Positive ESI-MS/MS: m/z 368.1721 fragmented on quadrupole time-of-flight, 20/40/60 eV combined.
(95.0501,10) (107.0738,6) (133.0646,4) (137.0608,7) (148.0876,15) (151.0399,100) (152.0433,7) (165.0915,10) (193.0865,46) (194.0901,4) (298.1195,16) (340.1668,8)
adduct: [M+H]+
formula: C19H21N5O3
precursor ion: C19H22N5O3+
fragments: 193.0865 C11H13O3+; 165.0915 C10H13O2+; 151.0399 C8H7O3+; 137.0608 C8H9O2+; 133.0646 C9H9O+; 107.0738 C7H9N+; 95.0501 C6H7O+
smiles: c1cc(C)c(NC(=O)c2ccc(OC)cc2OCCC)cc1-n1cnnn1
name: 4-methoxy-N-[2-methyl-5-(1H-1,2,3,4-tetrazol-1-yl)phenyl]-2-propoxybenzamide
